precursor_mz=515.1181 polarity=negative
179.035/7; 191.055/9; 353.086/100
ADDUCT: [M-H]-
NEUTRAL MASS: 516.1268
CANDIDATE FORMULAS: C25H21ClN8OS (+1.2 ppm), C25H24O12 (-2.7 ppm), C23H25N4O6PS (+4.1 ppm), C21H27Cl2FN6O2S (-4.6 ppm), C21H25N8O2PS2 (-5.0 ppm); 285 CHNOPSFCl formulas within 5 ppm
FORMULA: C25H24O12
DIAGNOSTIC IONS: 191.055 = quinate; 179.035 = caffeate
CLASS: Alcohols and polyols
SMILES: O=C(C=Cc1ccc(O)c(O)c1)OC1CC(O)(C(=O)O)CC(OC(=O)C=Cc2ccc(O)c(O)c2)C1O
NAME: Dicaffeoylquinic acid
MAIN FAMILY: Asteraceae
INSTRUMENT: Orbitrap ID-X
COLLISION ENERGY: NCE 20
